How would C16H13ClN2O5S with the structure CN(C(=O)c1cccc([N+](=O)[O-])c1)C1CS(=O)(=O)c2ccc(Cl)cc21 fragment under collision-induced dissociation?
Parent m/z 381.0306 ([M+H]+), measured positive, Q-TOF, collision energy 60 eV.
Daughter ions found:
30-100% | 150.0188 [C7H4NO3+]	104.0257	76.0307 [C6H4+]
5-30% | 135.0685	102.0464 [C8H6+]	101.0390 [C8H5+]	92.0258	75.0231 [C6H3+]
0-5% | 181.0607 [C8H9N2O3+]	137.0153 [C8H6Cl+]	122.0232 [C6H4NO2+]	110.0189 [C6H6S+]	109.0106 [C6H5S+]	77.0381 [C6H5+]
CCS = 182.5
